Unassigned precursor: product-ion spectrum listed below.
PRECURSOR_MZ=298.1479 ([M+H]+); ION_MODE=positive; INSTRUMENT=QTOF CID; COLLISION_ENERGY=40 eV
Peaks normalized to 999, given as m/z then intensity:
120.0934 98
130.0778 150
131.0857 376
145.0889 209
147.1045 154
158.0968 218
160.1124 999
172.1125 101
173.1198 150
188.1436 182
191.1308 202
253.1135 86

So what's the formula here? C15H23NO3S. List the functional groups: tertiary amine; benzene ring; morpholine. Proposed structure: Cc1ccc(C2CN(CCS(C)(=O)=O)CCO2)c(C)c1. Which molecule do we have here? 2-(2,4-dimethylphenyl)-4-(2-methanesulfonylethyl)morpholine.
